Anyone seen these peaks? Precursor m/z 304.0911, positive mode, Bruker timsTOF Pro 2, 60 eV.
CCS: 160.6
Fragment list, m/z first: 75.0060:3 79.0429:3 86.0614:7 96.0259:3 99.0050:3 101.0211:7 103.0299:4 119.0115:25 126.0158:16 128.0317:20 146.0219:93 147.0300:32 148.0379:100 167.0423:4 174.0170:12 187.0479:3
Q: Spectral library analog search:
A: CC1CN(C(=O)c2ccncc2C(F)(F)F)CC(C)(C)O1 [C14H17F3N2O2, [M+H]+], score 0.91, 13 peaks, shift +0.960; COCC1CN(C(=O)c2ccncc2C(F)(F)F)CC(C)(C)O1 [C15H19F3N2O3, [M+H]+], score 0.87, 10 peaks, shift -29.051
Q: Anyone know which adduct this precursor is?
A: [M+H]+
Q: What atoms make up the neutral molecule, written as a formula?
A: C12H12F3N3O3
Q: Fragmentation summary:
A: 187.0479 C8H6F3N2+; 174.0170 C7H3F3NO+; 148.0379 C6H5F3N+; 147.0300 C6H4F3N+; 146.0219 C6H3F3N+; 86.0614 C4H8NO+
Q: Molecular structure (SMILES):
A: NC(=O)C1CN(C(=O)c2ccncc2C(F)(F)F)CCO1
